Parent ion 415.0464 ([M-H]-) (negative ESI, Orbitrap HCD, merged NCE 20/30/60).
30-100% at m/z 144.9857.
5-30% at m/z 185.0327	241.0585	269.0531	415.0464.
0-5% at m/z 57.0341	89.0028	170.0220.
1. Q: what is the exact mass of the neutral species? 416.0551
2. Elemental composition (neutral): C18H13ClF4N2O3
3. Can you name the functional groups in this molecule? amide; alcohol; nitrile; benzene ring; trifluoromethyl; aryl fluoride; aryl chloride
4. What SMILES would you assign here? CC(O)(COc1ccc(Cl)c(F)c1)C(=O)Nc1ccc(C#N)c(C(F)(F)F)c1
5. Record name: S-23
